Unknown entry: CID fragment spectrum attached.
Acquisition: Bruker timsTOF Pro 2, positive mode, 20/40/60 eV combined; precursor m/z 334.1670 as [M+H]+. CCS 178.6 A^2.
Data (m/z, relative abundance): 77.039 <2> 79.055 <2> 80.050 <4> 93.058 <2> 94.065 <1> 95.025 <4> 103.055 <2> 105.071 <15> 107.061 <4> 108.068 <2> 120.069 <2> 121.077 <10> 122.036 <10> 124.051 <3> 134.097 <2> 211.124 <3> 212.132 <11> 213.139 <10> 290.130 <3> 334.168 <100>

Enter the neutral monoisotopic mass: 333.1590
What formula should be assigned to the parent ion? C19H20N5O+
Formula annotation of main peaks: 213.139 C14H17N2+, 212.132 C14H16N2+, 122.036 C5H4N3O+, 121.077 C7H9N2+, 105.071 C8H9+
The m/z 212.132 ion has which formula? C14H16N2+
What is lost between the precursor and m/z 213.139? C5H3N3O
Which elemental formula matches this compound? C19H19N5O
Ring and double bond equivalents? 13
Notes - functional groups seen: amide, aniline nitrogen, benzene ring, pyridine, pyrimidine
Structure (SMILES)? Nc1ncncc1C(=O)N(CCc1ccccc1)Cc1ccncc1
